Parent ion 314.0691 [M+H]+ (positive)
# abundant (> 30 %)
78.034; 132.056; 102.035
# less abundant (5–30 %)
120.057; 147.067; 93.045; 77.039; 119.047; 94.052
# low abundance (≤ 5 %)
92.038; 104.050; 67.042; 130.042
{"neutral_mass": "313.0633", "formula": "C14H11N5O2S", "fragments": "147.067 C7H7N4+; 132.056 C7H6N3+; 120.057 C6H6N3+; 104.050 C7H6N+; 102.035 C7H4N+; 77.039 C6H5+", "diagnostic_ions": "77.039 = phenyl", "smiles": "N#Cc1ccccc1S(=O)(=O)NCc1nnc2ccccn12", "instrument": "Bruker timsTOF Pro 2", "collision_energy": "60 eV", "ccs": "163.5"}
